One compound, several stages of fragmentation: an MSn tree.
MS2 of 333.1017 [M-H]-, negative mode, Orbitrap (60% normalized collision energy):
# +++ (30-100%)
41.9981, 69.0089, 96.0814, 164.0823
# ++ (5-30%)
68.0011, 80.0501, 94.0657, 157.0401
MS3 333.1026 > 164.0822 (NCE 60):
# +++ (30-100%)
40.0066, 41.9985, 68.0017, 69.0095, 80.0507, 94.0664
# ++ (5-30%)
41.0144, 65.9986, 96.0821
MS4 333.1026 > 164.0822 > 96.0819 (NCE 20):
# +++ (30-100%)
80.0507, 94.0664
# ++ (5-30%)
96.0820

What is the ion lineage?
C15H17N4O3S- -(C7H7NO2S)-> C8H10N3O- -(C2N2O)-> C6H10N-
FORMULA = C15H18N4O3S
SMILES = CCC(C#N)(CC)c1nc(Cc2cccc(S(N)(=O)=O)c2)no1
